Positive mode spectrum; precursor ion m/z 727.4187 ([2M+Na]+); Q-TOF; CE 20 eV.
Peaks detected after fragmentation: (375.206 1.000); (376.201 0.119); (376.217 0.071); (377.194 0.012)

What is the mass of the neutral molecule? 352.2151. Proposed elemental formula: C22H28N2O2.
